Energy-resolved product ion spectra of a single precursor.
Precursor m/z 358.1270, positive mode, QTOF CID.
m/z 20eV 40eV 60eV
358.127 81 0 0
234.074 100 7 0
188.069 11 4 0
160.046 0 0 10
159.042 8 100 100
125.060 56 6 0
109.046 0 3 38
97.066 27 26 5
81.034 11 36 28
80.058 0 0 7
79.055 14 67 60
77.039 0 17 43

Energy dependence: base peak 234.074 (C10H11F3NO2+) at low CE -> 159.042 (C8H6F3+) at high CE.
Which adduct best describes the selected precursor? [M+H]+
Main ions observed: 234.074 C10H11F3NO2+; 188.069 C9H9F3N+; 159.042 C8H6F3+; 97.066 C6H9O+; 81.034 C5H5O+; 79.055 C6H7+; 77.039 C6H5+
Q: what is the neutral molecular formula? C17H18F3NO4
Structure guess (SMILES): O=C(O)CN(Cc1ccc(C(F)(F)F)cc1)C(=O)C1CC2CCC1O2
